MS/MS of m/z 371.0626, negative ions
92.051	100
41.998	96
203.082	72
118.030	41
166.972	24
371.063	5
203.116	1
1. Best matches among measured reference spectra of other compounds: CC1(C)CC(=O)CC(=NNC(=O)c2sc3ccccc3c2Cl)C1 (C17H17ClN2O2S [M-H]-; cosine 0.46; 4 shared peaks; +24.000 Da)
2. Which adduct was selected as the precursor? [M-H]-
3. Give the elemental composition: C19H17ClN2O2S
4. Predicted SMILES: CC(C)NC(=O)c1cccc(NC(=O)c2sc3ccccc3c2Cl)c1
5. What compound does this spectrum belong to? 3-chloro-N-{3-[(isopropylamino)carbonyl]phenyl}-1-benzothiophene-2-carboxamide
6. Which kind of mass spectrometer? Orbitrap ID-X, MSn scans merged into one pseudo-MS2
7. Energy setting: NCE 15/20/40/60 merged
